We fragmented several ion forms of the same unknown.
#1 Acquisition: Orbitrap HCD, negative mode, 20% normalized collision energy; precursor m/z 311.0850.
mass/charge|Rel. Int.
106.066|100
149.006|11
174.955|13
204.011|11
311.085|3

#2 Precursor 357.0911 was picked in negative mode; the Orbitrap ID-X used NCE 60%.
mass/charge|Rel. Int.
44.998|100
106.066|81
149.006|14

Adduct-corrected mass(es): 312.0923 from 311.0850 as [M-H]-; 312.0929 from 357.0911 as [M+HCOO]-.
formula	C17H16N2O2S
fragments	from the [M-H]- precursor, 204.011 C10H6NO2S-, 149.006 C8H5OS-, 106.066 C7H8N-
smiles	Cc1ccccc1NC(=O)NCc1cc(-c2ccoc2)cs1
